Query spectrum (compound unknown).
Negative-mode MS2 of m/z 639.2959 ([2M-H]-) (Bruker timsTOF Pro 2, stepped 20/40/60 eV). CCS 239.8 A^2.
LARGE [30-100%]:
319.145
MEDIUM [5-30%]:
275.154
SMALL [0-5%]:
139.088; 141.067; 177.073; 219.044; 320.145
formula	C12H24N4O4S
name	2-{4-[(4-methylpiperazin-1-yl)sulfonyl]piperazin-1-yl}propanoic acid
smiles	O=S(=O)(N1CCN(C)CC1)N1CCN(C(C)C(=O)O)CC1
